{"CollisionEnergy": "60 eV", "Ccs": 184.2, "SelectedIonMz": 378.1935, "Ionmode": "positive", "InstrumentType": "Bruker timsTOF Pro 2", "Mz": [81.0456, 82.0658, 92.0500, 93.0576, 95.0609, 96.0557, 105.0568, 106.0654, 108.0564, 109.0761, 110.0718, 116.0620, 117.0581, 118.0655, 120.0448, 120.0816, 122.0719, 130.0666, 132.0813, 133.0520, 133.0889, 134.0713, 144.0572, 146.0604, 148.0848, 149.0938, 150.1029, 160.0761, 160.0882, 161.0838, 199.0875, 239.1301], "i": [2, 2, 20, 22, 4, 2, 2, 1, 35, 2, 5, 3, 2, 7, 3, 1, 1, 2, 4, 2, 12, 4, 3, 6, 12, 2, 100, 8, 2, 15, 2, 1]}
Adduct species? [M+H]+. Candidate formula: C21H23N5O2. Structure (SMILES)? Cn1cc(N2CCCC(Nc3cccc(OCc4cccnc4)c3)C2=O)cn1.
